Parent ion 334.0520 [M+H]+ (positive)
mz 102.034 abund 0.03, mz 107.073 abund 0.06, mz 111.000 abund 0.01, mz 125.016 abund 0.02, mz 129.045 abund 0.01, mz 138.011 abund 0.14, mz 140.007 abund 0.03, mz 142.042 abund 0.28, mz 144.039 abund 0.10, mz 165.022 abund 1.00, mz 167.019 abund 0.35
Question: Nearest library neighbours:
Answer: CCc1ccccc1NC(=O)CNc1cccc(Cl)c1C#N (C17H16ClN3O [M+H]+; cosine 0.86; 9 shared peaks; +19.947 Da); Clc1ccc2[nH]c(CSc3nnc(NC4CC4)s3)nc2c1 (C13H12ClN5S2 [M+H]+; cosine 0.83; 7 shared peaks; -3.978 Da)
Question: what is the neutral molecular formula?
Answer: C16H13Cl2N3O
Question: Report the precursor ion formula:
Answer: C16H14Cl2N3O+
Question: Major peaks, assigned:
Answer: 165.022 C8H6ClN2+, 142.042 C7H9ClN+, 138.011 C7H5ClN+
Question: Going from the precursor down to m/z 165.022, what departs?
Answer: C8H8ClNO
Question: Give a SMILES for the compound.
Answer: c1cc(Cl)c(C#N)c(NCC(=O)Nc2cccc(Cl)c2C)c1
Question: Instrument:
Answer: Bruker timsTOF Pro 2
Question: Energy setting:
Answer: 40 eV
Question: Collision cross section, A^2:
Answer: 175.6
